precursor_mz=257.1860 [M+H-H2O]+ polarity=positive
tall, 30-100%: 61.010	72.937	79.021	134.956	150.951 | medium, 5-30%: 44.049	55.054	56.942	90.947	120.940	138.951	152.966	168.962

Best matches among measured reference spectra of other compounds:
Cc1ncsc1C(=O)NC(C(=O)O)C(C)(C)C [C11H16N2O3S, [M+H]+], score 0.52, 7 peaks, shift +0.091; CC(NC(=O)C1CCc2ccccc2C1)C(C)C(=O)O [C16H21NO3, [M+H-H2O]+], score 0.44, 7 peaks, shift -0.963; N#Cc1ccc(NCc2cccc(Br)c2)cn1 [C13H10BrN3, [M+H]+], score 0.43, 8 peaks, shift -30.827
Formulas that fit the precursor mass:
C13H26N2O4 (+0.1 ppm), C14H22N6 (-4.8 ppm)
From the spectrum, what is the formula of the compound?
C13H26N2O4
Formula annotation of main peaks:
55.054 C4H7+, 44.049 C2H6N+
In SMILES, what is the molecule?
O=C(CCCCCCCC(=O)NCCO)NCCO
Q: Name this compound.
Adelmidrol
MS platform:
Orbitrap ID-X
Collision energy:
60% (normalized)
